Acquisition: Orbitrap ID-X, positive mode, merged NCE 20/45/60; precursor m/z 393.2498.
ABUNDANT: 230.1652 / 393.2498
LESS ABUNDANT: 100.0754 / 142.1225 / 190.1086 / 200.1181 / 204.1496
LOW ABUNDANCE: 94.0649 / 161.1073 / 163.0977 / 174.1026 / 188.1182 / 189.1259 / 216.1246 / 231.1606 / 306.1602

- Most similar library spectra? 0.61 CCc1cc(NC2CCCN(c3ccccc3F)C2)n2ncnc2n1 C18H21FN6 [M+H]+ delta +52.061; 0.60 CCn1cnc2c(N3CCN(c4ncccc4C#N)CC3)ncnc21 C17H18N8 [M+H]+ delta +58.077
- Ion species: [M+H]+
- Which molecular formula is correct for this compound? C21H28N8
- SMILES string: Cc1nc2ncnn2c(N2CCN(c3nc(C4CC4)nc(C)c3CC)CC2)c1C
